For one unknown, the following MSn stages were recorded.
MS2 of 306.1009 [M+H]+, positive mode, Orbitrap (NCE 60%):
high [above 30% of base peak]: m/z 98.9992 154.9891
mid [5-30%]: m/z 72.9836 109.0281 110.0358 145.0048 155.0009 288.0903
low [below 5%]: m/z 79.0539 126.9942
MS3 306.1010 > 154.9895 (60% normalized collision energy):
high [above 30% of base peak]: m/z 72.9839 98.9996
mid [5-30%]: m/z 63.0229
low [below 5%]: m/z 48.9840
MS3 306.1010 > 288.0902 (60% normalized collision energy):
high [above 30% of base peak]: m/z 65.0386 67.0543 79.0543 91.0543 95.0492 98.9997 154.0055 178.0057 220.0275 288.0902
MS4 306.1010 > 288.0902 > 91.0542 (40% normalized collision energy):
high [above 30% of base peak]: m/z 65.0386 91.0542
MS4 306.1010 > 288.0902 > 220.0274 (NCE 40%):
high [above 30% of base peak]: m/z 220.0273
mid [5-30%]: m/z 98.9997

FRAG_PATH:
C15H17ClN3O2+ -(C8H13N3)-> C7H4ClO2+
C15H17ClN3O2+ -(H2O)-> C15H15ClN3O+ -(C5H8)-> C10H7ClN3O+
FORMULA	C15H16ClN3O2
NAME	2-chloro-N-(5-cyclopentyl-1H-pyrazol-3-yl)-5-hydroxybenzamide
SMILES	O=C(Nc1cc(C2CCCC2)[nH]n1)c1cc(O)ccc1Cl
